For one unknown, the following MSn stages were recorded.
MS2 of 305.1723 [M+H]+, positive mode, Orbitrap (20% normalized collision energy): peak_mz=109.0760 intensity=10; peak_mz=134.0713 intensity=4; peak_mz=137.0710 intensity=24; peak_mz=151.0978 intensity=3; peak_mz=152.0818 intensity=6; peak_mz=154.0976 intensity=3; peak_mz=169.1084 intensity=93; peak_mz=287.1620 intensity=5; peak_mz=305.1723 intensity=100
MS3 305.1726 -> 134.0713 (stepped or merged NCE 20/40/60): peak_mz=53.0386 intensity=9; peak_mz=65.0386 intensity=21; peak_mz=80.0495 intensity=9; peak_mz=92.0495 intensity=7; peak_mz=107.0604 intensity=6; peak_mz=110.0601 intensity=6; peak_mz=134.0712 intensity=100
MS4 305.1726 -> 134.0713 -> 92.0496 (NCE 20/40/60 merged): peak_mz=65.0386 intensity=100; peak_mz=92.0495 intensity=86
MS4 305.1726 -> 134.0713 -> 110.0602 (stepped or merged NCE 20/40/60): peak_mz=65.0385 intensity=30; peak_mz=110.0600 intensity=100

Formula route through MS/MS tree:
C14H21N6O2+ -(C7H13N3O2)-> C7H8N3+ -(CH2N2)-> C6H6N+
Q: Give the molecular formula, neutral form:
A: C14H20N6O2
Q: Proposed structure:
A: Cc1cc(C)n(CC(=O)NCC2CCC(c3ncn[nH]3)O2)n1
